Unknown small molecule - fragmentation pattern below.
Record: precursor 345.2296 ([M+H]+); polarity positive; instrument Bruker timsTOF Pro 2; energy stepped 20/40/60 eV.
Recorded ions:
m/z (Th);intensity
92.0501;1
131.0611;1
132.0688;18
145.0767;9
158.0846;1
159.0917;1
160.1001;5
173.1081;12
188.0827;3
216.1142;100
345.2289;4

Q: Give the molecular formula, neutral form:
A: C19H28N4O2
Q: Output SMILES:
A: CCn1c(CCNC(=O)N2CCOC(C)(CC)C2)nc2ccccc21
